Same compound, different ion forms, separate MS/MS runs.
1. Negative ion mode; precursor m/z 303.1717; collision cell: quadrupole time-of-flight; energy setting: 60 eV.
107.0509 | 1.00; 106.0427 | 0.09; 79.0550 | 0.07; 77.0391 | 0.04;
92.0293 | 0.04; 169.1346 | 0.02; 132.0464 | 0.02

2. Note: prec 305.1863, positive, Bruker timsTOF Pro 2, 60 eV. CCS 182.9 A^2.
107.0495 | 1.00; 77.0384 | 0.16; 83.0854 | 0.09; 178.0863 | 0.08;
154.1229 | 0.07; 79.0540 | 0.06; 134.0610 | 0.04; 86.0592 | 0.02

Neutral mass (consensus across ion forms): 304.1790 from 303.1717 as [M-H]-, 304.1790 from 305.1863 as [M+H]+
Q: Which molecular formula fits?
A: C17H24N2O3
Q: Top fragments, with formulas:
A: from the [M-H]- precursor, 107.0509 C7H7O-, 106.0427 C7H6O-, 79.0550 C6H7-, 77.0391 C6H5-
Q: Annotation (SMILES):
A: O=C(Cc1cccc(O)c1)NCCNC(=O)CC1CCCC1
